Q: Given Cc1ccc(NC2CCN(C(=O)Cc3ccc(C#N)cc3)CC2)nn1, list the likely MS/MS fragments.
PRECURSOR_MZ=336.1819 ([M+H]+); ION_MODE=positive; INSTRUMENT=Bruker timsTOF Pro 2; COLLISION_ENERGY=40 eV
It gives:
1) 110.0717(100)
2) 84.0811(97)
3) 116.0499(44)
4) 122.0720(15)
5) 336.1827(12)
6) 227.1184(8)
7) 82.0655(8)
8) 176.1189(6)
9) 193.1452(5)
10) 148.0878(3)
11) 173.0711(3)
12) 93.0451(2)
13) 67.0544(2)
14) 235.0978(2)
Collision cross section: 174.4
